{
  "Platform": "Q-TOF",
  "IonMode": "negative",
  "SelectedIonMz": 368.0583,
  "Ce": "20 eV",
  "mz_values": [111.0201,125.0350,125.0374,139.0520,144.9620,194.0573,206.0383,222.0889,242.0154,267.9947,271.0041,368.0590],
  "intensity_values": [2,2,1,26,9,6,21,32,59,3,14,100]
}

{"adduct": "[M-H]-", "formula": "C16H17Cl2N3O3", "smiles": "O=C1CC(NC(=O)C2CCCN2C(=O)c2cc(Cl)cc(Cl)c2)CN1"}
